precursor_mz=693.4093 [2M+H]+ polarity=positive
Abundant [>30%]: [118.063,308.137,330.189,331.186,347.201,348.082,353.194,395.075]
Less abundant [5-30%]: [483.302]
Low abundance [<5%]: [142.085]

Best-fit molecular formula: C18H26N4O3
Precursor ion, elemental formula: C36H53N8O6+
Assign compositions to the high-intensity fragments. 118.063 C3H8N3O2+
Top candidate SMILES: Cc1ccccc1C1(CNC(=O)NC(C(N)=O)C(N)=O)CCCCC1
Which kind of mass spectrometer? Bruker timsTOF Pro 2
Collision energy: 40 eV
CCS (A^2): 252.5
